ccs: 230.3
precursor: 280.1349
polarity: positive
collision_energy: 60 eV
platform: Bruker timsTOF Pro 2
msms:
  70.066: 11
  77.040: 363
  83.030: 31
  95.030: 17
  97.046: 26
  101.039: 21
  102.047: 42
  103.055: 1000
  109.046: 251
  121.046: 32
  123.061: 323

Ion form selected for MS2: [M+H]+
Identify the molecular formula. C15H18FNO3
Structure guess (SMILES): C(=O)(CC(C)c1ccccc1F)N(CC(=O)O)C1CC1
